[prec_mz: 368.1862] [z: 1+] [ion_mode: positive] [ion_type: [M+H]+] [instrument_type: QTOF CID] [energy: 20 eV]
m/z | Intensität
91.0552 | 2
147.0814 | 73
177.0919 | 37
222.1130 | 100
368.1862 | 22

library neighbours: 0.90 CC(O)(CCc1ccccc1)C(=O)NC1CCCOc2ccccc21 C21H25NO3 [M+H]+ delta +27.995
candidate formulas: C22H25NO4 (+1.5 ppm), C14H26F5NO4 (+2.0 ppm), C20H30FNS2 (-3.9 ppm), C12H26ClF4N5O (+7.4 ppm); 52 CHNOPSFCl formulas within 10 ppm
formula: C22H25NO4
smiles: CC(C)(C(=O)NC1CCCOc2ccccc21)c1ccc2c(c1)OCCO2
